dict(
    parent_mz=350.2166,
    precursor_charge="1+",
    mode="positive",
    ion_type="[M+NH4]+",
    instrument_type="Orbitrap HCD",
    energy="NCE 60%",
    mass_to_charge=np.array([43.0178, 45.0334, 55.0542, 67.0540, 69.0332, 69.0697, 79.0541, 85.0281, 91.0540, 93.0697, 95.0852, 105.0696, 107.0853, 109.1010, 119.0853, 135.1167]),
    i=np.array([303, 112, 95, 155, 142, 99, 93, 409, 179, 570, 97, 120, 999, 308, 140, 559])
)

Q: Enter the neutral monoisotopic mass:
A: 332.1835
Q: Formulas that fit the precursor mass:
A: C17H27ClF2N2 (-0.9 ppm), C13H20N10O (+1.9 ppm), C16H28O7 (-2.2 ppm), C14H28ClF3N2O (-4.4 ppm), C18H22F2N4 (+4.6 ppm); 15 CHNOPSFCl formulas within 5 ppm
Q: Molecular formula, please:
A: C16H28O7
Q: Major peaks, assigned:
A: 135.1167 C10H15+, 107.0853 C8H11+, 93.0697 C7H9+
Q: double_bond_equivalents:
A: 3
Q: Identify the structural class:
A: Terpene glycosides
Q: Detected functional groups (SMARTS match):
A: alcohol, glycoside
Q: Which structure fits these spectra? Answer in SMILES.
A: CC(C)C1=CCC(C)(O)C(OC2OC(CO)C(O)C(O)C2O)C1
